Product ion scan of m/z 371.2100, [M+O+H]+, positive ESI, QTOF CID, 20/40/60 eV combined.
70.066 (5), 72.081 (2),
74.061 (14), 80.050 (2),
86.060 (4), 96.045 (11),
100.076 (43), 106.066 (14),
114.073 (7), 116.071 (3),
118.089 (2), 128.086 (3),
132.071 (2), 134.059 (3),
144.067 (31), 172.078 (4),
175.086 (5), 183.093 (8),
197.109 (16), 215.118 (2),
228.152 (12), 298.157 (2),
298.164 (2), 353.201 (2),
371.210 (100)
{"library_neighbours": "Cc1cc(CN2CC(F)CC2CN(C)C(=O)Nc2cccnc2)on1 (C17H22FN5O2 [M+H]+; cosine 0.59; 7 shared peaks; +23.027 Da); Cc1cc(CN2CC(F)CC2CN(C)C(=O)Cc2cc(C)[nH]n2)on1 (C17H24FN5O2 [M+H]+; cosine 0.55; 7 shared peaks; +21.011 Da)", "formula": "C17H27FN4O3", "fragments": "228.152 C11H19FN3O+; 197.109 C10H14FN2O+; 183.093 C9H12FN2O+; 175.086 C10H11N2O+; 114.073 C6H9FN+; 106.066 C7H8N+; 100.076 C5H10NO+; 74.061 C3H8NO+", "smiles": "CN(CC1CC(F)CN1Cc1cc(C)no1)C(=O)C1CN(C)CCO1"}
